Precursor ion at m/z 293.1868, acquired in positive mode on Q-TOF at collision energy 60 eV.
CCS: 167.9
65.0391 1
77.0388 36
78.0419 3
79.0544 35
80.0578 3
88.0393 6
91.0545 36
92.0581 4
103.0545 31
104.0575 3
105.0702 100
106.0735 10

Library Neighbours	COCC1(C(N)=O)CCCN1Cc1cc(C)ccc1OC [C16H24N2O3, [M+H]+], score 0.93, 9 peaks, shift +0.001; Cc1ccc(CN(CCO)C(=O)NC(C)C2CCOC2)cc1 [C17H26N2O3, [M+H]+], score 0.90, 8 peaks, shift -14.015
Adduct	[M+H]+
Formula	C16H24N2O3
Smiles	CCC(NC(=O)CNC(=O)OC)C(C)(C)c1ccccc1
